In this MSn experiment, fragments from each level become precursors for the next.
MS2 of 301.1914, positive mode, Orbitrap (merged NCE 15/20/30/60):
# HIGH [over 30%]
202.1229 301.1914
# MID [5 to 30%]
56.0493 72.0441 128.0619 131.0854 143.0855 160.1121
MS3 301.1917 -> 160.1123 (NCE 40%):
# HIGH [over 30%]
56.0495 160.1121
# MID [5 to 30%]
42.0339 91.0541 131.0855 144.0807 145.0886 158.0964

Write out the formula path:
C18H25N2O2+ -(C7H11NO2)-> C11H14N+
Adduct	[M+H]+
Formula	C18H24N2O2
Smiles	CC(=O)N1CCC(C(=O)NC2CCC2)(c2ccccc2)CC1
